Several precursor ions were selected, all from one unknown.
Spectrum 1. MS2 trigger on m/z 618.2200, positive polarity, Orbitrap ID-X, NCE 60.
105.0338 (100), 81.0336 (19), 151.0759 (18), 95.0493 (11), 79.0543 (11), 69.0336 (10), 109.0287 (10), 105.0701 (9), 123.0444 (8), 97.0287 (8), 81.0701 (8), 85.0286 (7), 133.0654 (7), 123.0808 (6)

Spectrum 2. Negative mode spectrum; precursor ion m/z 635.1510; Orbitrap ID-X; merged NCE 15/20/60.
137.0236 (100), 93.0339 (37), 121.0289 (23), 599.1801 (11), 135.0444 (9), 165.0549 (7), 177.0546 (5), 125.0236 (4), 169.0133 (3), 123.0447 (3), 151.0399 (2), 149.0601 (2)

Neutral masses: 600.1862 from 618.2200 as [M+NH4]+; 600.1816 from 635.1510 as [M+Cl]-.
Suggest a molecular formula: C30H32O13
Q: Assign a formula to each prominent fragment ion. from the [M+Cl]- precursor, 165.0549 C9H9O3-; 137.0236 C7H5O3-; 135.0444 C8H7O2-; 121.0289 C7H5O2-; 93.0339 C6H5O-
What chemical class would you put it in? Lipids and lipid-like molecules / Prenol lipids
NP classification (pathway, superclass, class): Terpenoids / Monoterpenoids / Pinane monoterpenoids
Top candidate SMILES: CC12CC3(O)OC(O1)C1(COC(=O)c4ccc(O)cc4)C3CC21OC1OC(COC(=O)c2ccccc2)C(O)C(O)C1O
Give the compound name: Benzoyloxypaeoniflorin
Genus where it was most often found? Paeonia
